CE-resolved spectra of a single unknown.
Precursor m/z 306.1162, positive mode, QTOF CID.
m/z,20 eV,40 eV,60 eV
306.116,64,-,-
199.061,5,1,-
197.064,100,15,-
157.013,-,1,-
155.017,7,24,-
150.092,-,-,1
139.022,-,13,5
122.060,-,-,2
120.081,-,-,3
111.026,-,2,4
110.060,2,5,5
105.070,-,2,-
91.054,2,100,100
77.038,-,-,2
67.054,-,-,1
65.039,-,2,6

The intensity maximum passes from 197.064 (C10H13O2S+) at low energy to 91.054 (C7H7+) at high energy.
By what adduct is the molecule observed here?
[M+H]+
Fragment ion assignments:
197.064 C10H13O2S+, 155.017 C7H7O2S+, 139.022 C7H7OS+, 91.054 C7H7+
Formula:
C16H19NO3S
2D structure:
Cc1cccc(S(=O)(=O)CCCOc2ccc(C)nc2)c1
